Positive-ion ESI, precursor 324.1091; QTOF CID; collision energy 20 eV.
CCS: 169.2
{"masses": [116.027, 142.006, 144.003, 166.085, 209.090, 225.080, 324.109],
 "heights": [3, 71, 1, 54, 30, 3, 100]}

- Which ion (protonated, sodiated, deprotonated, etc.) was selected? [M+H]+
- Molecular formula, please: C13H17ClF3N3O
- Groups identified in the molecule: amide, tertiary amine, piperidine, trifluoromethyl, aryl chloride
- Structure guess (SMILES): Cn1cc(Cl)cc1C(=O)NC1CCCN(CC(F)(F)F)C1
- State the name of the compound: 4-chloro-1-methyl-N-[1-(2,2,2-trifluoroethyl)piperidin-3-yl]-1H-pyrrole-2-carboxamide
